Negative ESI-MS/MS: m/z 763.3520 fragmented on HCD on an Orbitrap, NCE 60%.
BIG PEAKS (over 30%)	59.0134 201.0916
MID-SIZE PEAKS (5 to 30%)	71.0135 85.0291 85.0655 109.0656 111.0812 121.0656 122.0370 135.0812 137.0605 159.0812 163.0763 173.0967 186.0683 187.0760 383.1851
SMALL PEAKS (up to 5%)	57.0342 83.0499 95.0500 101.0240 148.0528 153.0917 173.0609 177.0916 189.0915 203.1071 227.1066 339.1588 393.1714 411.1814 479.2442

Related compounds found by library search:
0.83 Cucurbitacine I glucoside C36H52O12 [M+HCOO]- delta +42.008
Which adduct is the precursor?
[M+HCOO]-
Identify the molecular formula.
C38H54O13
Characteristic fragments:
59.0134 = acetate or sugar cross-ring ion
Determine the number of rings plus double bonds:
12
Which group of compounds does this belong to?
Steroidal glycosides
SMILES:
CC(=O)OC(C)(C)C=CC(=O)C(C)(O)C1C(O)CC2(C)C3CC=C4C(C=C(OC5OC(CO)C(O)C(O)C5O)C(=O)C4(C)C)C3(C)C(=O)CC12C
Name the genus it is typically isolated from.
Citrullus
